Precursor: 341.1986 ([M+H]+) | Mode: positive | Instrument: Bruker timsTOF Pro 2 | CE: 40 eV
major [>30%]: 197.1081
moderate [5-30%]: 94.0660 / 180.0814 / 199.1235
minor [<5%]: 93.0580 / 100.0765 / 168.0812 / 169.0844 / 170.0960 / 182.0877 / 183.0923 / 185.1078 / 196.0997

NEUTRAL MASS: 340.1899
PRECURSOR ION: C19H25N4O2+
FRAGMENTS: 199.1235 C13H15N2+, 197.1081 C13H13N2+, 94.0660 C6H8N+
FORMULA: C19H24N4O2
GROUPS: amide; tertiary amine; aniline nitrogen; benzene ring; pyridine; morpholine
SMILES: CC1OCCN(Cc2ccc(N(C)c3ccccc3)nc2)C1C(N)=O
